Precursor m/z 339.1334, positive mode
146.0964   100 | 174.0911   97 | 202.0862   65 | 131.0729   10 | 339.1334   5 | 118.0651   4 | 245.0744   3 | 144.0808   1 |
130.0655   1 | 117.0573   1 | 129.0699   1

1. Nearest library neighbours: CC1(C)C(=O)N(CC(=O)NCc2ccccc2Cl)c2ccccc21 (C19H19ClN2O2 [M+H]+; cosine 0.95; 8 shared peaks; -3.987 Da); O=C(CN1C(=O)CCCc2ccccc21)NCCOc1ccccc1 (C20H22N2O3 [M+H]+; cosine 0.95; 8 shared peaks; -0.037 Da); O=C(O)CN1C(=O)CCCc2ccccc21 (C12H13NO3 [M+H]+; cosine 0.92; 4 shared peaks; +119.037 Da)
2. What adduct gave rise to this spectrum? [M+H]+
3. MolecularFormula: C19H18N2O4
4. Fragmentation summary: 202.0862 C12H12NO2+, 174.0911 C11H12NO+, 146.0964 C10H12N+
5. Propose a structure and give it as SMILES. CC1(C)C(=O)N(CC(=O)Nc2ccc3c(c2)OCO3)c2ccccc21
6. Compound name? N-(2H-1,3-BENZODIOXOL-5-YL)-2-(3,3-DIMETHYL-2-OXO-2,3-DIHYDRO-1H-INDOL-1-YL)ACETAMIDE
7. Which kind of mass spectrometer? Orbitrap ID-X
8. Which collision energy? stepped or merged NCE 15/20/60
